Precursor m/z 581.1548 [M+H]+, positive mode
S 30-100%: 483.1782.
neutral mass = 580.1483
candidate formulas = C23H26FN6O9P (-1.3 ppm), C22H29F4N6O2PS2 (+1.4 ppm), C26H26ClN8O4P (-4.8 ppm); 427 CHNOPSFCl formulas within 5 ppm
formula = C23H26FN6O9P
rdbe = 14
groups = lactam; methoxy; aniline nitrogen; phosphate; benzene ring; pyridine; pyrimidine
name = Fostamatinib
smiles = c1cc2c(nc1Nc1nc(Nc3cc(OC)c(OC)c(OC)c3)ncc1F)N(COP(=O)(O)O)C(=O)C(C)(C)O2
instrument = Orbitrap ID-X
collision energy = NCE 20
